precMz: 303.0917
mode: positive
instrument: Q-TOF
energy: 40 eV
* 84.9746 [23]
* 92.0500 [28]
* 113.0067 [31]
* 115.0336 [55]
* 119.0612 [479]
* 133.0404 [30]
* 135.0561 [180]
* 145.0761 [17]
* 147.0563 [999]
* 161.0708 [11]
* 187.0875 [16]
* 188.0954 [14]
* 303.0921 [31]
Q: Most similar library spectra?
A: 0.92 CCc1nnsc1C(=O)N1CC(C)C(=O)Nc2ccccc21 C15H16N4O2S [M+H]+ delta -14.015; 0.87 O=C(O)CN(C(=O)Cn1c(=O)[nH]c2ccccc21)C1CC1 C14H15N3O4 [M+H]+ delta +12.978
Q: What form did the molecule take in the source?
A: [M+H]+
Q: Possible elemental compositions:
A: C14H14N4O2S (+2.2 ppm), C11H12F6N2O (-3.2 ppm), C15H15N2O3P (+7.9 ppm); 53 CHNOPSFCl formulas within 10 ppm
Q: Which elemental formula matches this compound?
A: C14H14N4O2S
Q: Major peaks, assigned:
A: 147.0563 C8H7N2O+; 135.0561 C7H7N2O+; 119.0612 C7H7N2+; 115.0336 C4H7N2S+
Q: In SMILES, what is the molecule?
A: CCc1nnsc1C(=O)N1CCC(=O)Nc2ccccc21
